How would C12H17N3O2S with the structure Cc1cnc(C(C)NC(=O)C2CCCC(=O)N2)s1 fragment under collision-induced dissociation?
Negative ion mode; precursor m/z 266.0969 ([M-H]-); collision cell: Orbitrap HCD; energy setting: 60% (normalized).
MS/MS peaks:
41.9981 ... 52 (CNO-);
64.0187 ... 999 (C4H2N-);
98.0064 ... 658 (C4H4NS-)
